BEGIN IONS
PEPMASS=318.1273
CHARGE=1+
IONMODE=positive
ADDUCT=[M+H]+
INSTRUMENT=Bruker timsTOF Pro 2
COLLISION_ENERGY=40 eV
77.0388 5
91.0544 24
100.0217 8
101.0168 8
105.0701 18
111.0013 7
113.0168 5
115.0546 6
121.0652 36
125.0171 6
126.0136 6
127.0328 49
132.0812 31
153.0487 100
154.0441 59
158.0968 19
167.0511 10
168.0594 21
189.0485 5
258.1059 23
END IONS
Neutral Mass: 317.1198
Precursor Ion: C16H20N3O2S+
Fragments: 154.0441 C6H8N3S+, 153.0487 C7H9N2S+, 127.0328 C5H7N2S+
Diagnostic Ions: 91.0544 = benzyl/tropylium
Formula: C16H19N3O2S
Rdbe: 9
Groups: amide; methoxy; aniline nitrogen; benzene ring; piperazine; thiazole
Smiles: COC(C(=O)N1CCN(c2nccs2)CC1)c1ccccc1
